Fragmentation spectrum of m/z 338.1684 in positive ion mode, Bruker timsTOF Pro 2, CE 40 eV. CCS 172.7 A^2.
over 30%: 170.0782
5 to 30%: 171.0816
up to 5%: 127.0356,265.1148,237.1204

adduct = [M+H]+
formula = C17H21F2N3O2
fragments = 170.0782 C9H10F2N+; 127.0356 C7H5F2+
smiles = C1CC1N1CCN(C(=O)C(c2c(F)cccc2F)N(C)C)CC1=O
name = 1-cyclopropyl-4-[2-(2,6-difluorophenyl)-2-(dimethylamino)acetyl]piperazin-2-one
